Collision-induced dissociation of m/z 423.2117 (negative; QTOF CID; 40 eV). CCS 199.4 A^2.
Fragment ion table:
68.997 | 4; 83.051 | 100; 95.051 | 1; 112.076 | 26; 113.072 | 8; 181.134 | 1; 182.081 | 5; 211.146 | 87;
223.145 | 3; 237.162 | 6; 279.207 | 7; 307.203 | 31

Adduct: [M+HCOO]-
Candidate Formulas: C18H29F3N2O3 (+1.2 ppm), C16H29ClF2N6 (+6.5 ppm), C13H30N8O3S (-7.0 ppm), C13H27F5N6O (-8.3 ppm); 46 CHNOPSFCl formulas within 10 ppm
Formula: C18H29F3N2O3
Fragments: 307.203 C17H27N2O3-; 112.076 C6H10NO-; 83.051 C5H7O-
Smiles: O=C(NC1CCOC2(CCCCC2)C1)N1CCCC(C(O)C(F)(F)F)C1
